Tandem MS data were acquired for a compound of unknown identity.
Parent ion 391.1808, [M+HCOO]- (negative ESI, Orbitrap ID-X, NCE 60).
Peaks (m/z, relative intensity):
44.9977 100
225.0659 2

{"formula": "C18H26N4OS", "smiles": "c12ccccc1sc(N1CCC(CNC(=O)NC(C)(C)C)CC1)n2"}
